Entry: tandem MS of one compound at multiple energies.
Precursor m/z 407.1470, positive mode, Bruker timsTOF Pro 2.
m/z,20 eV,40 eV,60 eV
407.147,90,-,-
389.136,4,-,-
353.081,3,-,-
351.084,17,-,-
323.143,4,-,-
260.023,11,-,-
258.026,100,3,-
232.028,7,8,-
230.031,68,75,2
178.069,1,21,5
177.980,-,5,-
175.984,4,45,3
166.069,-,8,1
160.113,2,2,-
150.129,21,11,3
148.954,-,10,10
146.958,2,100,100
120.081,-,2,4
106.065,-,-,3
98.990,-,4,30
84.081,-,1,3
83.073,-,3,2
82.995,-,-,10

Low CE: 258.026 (C10H12NO3S2+) most intense. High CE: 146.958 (C4H3O2S2+) most intense.
ADDUCT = [M+H]+
FRAGMENTS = 351.084 C16H19N2O3S2+; 258.026 C10H12NO3S2+; 230.031 C9H12NO2S2+; 175.984 C5H6NO2S2+; 150.129 C10H16N+; 146.958 C4H3O2S2+
FORMULA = C20H26N2O3S2
SMILES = CCC(C)c1ccccc1NC(=O)C1CCCN(S(=O)(=O)c2cccs2)C1
NAME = N-[2-(butan-2-yl)phenyl]-1-(thiophene-2-sulfonyl)piperidine-3-carboxamide
